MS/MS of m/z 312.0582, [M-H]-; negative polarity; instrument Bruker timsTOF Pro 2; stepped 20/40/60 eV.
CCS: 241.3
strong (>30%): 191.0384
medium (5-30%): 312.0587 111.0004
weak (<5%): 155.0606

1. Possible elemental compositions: C13H16ClN3O2S (+1.0 ppm), C10H11N5O7 (-1.2 ppm), C12H16N3O3PS (+1.5 ppm), C11H15ClF3N3S (+8.8 ppm); 63 CHNOPSFCl formulas within 10 ppm
2. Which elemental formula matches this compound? C13H16ClN3O2S
3. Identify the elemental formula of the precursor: C13H15ClN3O2S-
4. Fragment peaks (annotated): 191.0384 C10H8ClN2-; 155.0606 C10H7N2-; 111.0004 C6H4Cl-
5. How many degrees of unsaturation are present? 7
6. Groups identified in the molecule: sulfonamide, benzene ring, imidazole, aryl chloride
7. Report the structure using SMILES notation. CCS(=O)(=O)NCC(c1ccc(Cl)cc1)n1ccnc1
